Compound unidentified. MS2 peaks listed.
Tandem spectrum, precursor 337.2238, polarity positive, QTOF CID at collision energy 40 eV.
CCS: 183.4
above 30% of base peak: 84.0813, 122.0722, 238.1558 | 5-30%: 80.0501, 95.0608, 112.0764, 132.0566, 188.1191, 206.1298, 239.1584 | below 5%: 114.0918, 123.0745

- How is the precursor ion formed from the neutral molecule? [M+H]+
- what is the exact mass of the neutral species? 336.2161
- Precursor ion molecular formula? C17H29N4O3+
- Which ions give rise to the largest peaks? 238.1558 C12H20N3O2+; 206.1298 C11H16N3O+; 188.1191 C11H14N3+; 132.0566 C7H6N3+; 122.0722 C6H8N3+; 95.0608 C5H7N2+; 84.0813 C5H10N+; 80.0501 C5H6N+
- Interpret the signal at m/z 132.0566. C7H6N3+
- If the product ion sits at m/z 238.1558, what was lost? C5H9NO
- what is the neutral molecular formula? C17H28N4O3
- What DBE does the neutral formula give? 6
- What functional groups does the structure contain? amide; methoxy; tertiary amine; pyrrolidine
- In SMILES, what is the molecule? COC1CC(C(=O)N2CCCC2)N(Cc2noc(C(C)(C)C)n2)C1
- Assigned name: 5-tert-butyl-3-{[(2S,4S)-4-methoxy-2-(pyrrolidine-1-carbonyl)pyrrolidin-1-yl]methyl}-1,2,4-oxadiazole
